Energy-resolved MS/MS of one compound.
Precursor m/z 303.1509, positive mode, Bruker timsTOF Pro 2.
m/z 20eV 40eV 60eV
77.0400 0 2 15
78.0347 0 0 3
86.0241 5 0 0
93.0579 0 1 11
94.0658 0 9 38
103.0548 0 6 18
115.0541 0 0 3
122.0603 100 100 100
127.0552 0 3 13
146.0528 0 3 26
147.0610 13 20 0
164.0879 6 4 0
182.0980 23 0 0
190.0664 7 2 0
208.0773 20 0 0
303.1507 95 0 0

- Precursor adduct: [M+H]+
- Provide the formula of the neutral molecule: C17H19FN2O2
- Translate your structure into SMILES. Cc1cc(C)c(C(=O)N2CC(O)CC2c2cccc(F)c2)[nH]1
- Identify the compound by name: 1-(3,5-dimethyl-1H-pyrrole-2-carbonyl)-5-(3-fluorophenyl)pyrrolidin-3-ol
